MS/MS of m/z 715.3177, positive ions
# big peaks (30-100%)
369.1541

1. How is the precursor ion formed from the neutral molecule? [2M+Na]+
2. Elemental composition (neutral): C17H22N4O4
3. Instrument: Bruker timsTOF Pro 2
4. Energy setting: stepped 20/40/60 eV
5. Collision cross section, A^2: 259.4
